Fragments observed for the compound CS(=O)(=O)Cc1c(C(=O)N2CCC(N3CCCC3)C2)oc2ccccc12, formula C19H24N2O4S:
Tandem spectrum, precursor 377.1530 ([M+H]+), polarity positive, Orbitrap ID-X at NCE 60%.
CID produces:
BIG PEAKS, >30%	159.0440
MID-SIZE PEAKS, 5-30%	110.0963, 96.0443, 96.0806, 198.0549, 70.0650, 175.0391, 145.0647, 137.1073, 139.1229, 228.1021
SMALL PEAKS, <5%	103.0541, 200.0707, 131.0491, 97.0885, 147.0440, 111.0916, 68.0494, 84.0807
